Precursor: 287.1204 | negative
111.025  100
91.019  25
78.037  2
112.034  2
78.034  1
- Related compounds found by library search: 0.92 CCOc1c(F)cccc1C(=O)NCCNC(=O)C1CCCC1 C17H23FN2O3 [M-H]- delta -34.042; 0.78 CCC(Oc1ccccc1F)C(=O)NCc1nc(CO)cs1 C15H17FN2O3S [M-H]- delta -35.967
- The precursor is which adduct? [M-H]-
- Candidate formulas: C8H19ClF2N6O (-0.1 ppm), C16H17FN2O2 (+0.9 ppm), C8H22ClFN6S (-7.8 ppm); 27 CHNOPSFCl formulas within 10 ppm
- From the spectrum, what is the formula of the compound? C16H17FN2O2
- Exercise: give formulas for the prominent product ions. 111.025 C6H4FO-; 91.019 C6H3O-
- Structure, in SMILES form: CC(Oc1cccc(F)c1)C(=O)NC(C)c1ccncc1
- Instrument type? Bruker timsTOF Pro 2
- Which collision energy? 60 eV
- CCS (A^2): 167.1
